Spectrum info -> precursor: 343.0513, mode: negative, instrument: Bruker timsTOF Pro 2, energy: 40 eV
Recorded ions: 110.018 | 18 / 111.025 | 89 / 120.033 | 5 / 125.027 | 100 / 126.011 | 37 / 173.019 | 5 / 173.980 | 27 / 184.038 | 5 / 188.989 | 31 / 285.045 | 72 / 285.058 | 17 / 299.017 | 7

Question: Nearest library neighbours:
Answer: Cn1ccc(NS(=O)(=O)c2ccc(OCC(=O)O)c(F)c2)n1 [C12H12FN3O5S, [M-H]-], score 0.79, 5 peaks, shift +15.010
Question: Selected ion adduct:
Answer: [M-H]-
Question: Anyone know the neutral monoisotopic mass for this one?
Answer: 344.0591
Question: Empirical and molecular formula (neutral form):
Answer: C12H13FN4O5S
Question: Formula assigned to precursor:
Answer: C12H12FN4O5S-
Question: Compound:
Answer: 2-(2-fluoro-4-{[(1-methyl-1H-1,2,3-triazol-5-yl)methyl]sulfamoyl}phenoxy)acetic acid
Question: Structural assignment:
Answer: Cn1nncc1CNS(=O)(=O)c1ccc(OCC(=O)O)c(F)c1
